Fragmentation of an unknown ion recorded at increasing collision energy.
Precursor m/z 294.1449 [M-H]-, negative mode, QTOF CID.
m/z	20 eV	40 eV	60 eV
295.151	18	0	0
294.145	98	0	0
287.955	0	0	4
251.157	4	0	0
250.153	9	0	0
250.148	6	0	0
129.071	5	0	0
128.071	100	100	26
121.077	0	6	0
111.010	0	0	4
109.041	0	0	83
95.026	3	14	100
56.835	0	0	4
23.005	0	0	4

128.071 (C6H10NO2-) rules the low-energy spectrum, and 95.026 (C4H3N2O-) rules the high-energy one.
FRAGMENTS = 128.071 C6H10NO2-, 109.041 C5H5N2O-, 95.026 C4H3N2O-
FORMULA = C14H21N3O4
SMILES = CC(C)c1noc(CCC(=O)N2CCCC(C(=O)O)C2)n1
